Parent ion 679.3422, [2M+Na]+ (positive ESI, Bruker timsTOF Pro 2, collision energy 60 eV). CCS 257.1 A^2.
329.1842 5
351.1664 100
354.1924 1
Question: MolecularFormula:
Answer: C17H23F3N2O
